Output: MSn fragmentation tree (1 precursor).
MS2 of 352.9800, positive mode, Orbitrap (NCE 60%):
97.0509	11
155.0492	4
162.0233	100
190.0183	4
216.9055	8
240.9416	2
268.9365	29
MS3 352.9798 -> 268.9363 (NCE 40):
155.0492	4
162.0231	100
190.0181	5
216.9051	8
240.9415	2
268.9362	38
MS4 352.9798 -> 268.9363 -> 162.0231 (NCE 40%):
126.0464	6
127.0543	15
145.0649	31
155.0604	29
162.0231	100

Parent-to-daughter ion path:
C13H11BrClN4O+ -(C2H4N4)-> C11H7BrClO+ -(CBrO)-> C10H7Cl+
ADDUCT	[M+H]+
FORMULA	C13H10BrClN4O
SMILES	Clc1cc(Br)ccc1-c1ccc(CNc2ncn[nH]2)o1
